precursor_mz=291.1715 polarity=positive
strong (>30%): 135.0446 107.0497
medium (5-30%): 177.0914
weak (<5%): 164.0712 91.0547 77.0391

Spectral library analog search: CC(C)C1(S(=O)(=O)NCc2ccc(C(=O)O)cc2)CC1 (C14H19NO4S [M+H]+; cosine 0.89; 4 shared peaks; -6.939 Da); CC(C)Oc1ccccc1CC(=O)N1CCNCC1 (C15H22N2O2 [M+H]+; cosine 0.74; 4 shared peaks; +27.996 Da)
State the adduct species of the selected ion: [M+H]+
Calc. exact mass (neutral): 290.1630
Deduce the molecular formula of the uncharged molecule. C16H22N2O3
What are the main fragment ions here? 177.0914 C11H13O2+; 135.0446 C8H7O2+; 107.0497 C7H7O+
Assign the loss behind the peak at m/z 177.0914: C5H10N2O
Class-specific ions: 77.0391 = phenyl
Assigned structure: c1cc(C(=O)OC(C)C)ccc1CN1CCNC(=O)CC1
Instrument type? Bruker timsTOF Pro 2
CE: 40 eV
Collision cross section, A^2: 181.6
